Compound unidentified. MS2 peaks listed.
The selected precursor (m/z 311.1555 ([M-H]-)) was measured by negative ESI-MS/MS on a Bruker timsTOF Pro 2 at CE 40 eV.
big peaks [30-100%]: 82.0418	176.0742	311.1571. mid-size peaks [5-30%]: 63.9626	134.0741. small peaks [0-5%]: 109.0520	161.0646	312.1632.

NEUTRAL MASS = 312.1620
PRECURSOR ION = C14H23N4O2S-
FRAGMENTS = 176.0742 C7H14NO2S-; 82.0418 C3H4N3-; 63.9626 O2S-
FORMULA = C14H24N4O2S
RDBE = 5
GROUPS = sulfonamide
SMILES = C1CCC(NS(=O)(=O)CC2CCCCC2)c2nc(C)nn21
